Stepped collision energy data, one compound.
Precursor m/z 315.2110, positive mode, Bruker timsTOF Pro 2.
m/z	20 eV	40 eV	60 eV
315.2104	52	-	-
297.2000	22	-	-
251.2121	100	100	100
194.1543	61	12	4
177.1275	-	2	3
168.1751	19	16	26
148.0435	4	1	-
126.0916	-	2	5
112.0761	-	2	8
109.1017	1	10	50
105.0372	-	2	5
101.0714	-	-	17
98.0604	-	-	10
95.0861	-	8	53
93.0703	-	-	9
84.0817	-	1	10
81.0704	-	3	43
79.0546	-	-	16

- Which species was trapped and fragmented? [M+H]+
- Peak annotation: 297.2000 C16H29N2OS+, 251.2121 C15H27N2O+, 194.1543 C12H20NO+, 168.1751 C11H22N+, 109.1017 C8H13+, 101.0714 C4H9N2O+, 98.0604 C5H8NO+, 95.0861 C7H11+
- Formula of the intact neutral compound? C16H30N2O2S
- What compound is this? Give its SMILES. CC(CS(C)=O)NC(=O)N1CCCC2(CCCCC2)CC1
- Name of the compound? N-(1-methanesulfinylpropan-2-yl)-9-azaspiro[5.6]dodecane-9-carboxamide
